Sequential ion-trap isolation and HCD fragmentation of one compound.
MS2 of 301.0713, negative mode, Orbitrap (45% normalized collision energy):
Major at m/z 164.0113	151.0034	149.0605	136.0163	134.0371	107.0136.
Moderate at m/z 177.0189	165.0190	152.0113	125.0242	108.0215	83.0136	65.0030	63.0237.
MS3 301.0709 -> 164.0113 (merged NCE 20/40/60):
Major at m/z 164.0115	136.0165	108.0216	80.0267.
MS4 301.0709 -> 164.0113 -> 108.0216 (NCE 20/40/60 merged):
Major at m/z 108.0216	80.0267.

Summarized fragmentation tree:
C16H13O6- -(C8H9O2)-> C8H4O4- -(C2O2)-> C6H4O2-
Adduct	[M-H]-
Formula	C16H14O6
Smiles	COc1cc(C2CC(=O)c3c(O)cc(O)cc3O2)ccc1O
Name	Homoeriodictyol
